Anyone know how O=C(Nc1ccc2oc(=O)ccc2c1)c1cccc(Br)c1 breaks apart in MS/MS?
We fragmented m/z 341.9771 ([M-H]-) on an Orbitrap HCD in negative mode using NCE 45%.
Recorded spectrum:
(41.9980 3)  (78.9182 100)  (142.0286 2)  (158.0238 26)  (160.0395 14)  (186.0187 23)  (313.9808 3)  (341.9762 11)
